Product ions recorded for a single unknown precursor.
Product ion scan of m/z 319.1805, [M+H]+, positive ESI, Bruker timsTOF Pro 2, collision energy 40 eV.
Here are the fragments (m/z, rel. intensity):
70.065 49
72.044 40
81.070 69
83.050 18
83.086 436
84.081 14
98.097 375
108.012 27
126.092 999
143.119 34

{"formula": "C13H26N4O3S", "rdbe": "3", "groups": "sulfonamide, urea, piperazine", "smiles": "CN(C)S(=O)(=O)N1CCN(C(=O)N2CCCCCC2)CC1"}
